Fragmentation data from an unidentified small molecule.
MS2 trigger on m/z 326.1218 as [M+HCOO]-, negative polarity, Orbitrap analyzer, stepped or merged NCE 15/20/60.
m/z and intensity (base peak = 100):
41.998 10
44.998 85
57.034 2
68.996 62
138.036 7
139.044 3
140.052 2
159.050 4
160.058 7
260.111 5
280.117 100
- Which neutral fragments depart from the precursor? CH2O2 (formic acid from the adduct) to 280.117
- Elemental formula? C12H18F3NO3
- Suggested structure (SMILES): CC(C)(C)OC(=O)N1CCC(C(=O)C(F)(F)F)CC1
